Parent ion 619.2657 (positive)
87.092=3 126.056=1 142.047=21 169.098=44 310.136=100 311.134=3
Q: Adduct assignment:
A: [2M+H]+
Q: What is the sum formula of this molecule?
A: C15H17F2N3O2
Q: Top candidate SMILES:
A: O=C(C1CC(=O)N(c2ccc(F)cc2F)C1)N1CCNCC1
Q: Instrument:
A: Bruker timsTOF Pro 2
Q: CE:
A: 20/40/60 eV combined
Q: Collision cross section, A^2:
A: 239.9
